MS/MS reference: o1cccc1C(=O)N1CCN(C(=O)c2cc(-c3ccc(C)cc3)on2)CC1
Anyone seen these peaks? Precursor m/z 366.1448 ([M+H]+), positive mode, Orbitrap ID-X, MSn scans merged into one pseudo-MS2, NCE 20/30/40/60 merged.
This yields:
53.002 -- 2; 67.018 -- 4; 95.013 -- 100; 113.071 -- 4; 119.049 -- 3; 139.050 -- 11; 181.097 -- 3; 207.076 -- 13; 225.087 -- 4; 298.119 -- 3; 366.145 -- 9
